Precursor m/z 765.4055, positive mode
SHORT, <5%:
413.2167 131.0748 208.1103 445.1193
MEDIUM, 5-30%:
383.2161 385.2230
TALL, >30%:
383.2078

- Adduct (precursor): [2M+H]+
- Give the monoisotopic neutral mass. 382.2005
- MolecularFormula: C21H26N4O3
- Assign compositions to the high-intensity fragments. 383.2078 C21H27N4O3+
- Which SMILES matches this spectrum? O=C(Cc1ccc(N2CCCC2=O)cc1)NC1CC(Cn2ccnc2)CC1O
- MS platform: Bruker timsTOF Pro 2
- Energy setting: 40 eV
